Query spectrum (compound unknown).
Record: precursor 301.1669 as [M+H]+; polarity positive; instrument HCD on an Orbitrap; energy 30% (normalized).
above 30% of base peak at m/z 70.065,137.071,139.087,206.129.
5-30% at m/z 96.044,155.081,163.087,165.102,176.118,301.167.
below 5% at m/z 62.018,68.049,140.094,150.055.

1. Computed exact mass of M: 300.1586
2. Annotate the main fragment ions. 206.129 C11H16N3O+, 137.071 C7H9N2O+, 70.065 C4H8N+
3. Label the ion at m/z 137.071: C7H9N2O+
4. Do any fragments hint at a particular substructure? 70.065 = pyrrolinium (proline/pyrrolidine immonium)
5. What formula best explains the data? C16H20N4O2
6. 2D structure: c1cncc(OC2CCN(Cc3n[nH]c4c3COCC4)C2)c1
